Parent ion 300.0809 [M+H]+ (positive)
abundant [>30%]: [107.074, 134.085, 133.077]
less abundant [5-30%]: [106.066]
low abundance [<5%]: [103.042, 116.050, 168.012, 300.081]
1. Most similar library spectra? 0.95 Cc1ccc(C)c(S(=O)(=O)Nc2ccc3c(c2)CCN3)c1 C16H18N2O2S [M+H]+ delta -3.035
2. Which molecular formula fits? C15H13N3O2S
3. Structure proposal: N#Cc1cccc(S(=O)(=O)Nc2ccc3c(c2)CCN3)c1
4. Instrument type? Bruker timsTOF Pro 2
5. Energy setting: 40 eV
6. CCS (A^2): 162.2
